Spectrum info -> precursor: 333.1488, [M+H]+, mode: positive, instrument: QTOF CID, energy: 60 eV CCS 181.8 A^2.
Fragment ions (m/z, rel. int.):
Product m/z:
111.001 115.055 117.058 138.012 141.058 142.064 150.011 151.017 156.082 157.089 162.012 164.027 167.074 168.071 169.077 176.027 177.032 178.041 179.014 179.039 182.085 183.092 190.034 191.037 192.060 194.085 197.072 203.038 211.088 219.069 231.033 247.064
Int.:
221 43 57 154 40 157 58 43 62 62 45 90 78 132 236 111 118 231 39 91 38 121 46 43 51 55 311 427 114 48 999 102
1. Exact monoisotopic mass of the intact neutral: 332.1404
2. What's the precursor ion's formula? C17H22ClN4O+
3. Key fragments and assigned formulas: 231.033 C12H8ClN2O+, 203.038 C11H8ClN2+, 169.077 C11H9N2+
4. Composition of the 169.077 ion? C11H9N2+
5. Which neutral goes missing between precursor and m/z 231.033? C5H14N2
6. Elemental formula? C17H21ClN4O
7. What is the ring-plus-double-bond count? 9
8. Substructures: amide; primary amine; benzene ring; pyrrolidine; pyrazole; aryl chloride
9. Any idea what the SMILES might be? CC(C)c1c(C(=O)N2CCC(N)C2)cnn1-c1cccc(Cl)c1
